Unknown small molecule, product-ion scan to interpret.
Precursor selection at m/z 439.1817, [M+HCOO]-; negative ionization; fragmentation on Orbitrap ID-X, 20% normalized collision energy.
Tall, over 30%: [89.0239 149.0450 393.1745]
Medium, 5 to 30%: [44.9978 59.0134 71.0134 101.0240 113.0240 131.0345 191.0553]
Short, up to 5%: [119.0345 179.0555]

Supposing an [M+HCOO]- ion, M works out to 439.1817 - 44.9982 = 394.1835 Da.
Within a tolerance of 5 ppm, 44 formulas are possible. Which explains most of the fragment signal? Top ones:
C11H23FN10O5 -0.5 ppm, 100%
C17H30O10 -1.0 ppm, 100%
C16H25F3N4O4 +1.8 ppm, 100%
C14H22N10O4 +2.4 ppm, 100%
C18H31FO6S +2.4 ppm, 100%
Parsimony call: C17H30O10 (-1.0 ppm, RDBE 3) beats C14H22N10O4, which covers the fragments equally but needs more heteroatom kinds.
Interpretation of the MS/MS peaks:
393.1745 C17H29O10-, loss of formic acid from the adduct (CH2O2)
191.0553 C7H11O6-, loss of C11H20O6
149.0450 C5H9O5-, loss of C13H22O7
131.0345 C5H7O4-, loss of C13H24O8
101.0240 C4H5O3-, loss of C14H26O9
89.0239 C3H5O3-, loss of C15H26O9
44.9978 CHO2-, loss of C17H30O10
Answer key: (Z)-3-Hexenylvicianoside (C17H30O10); SMILES C(OC1OCC(O)C(O)C1O)C1OC(OCCC=CCC)C(O)C(O)C1O
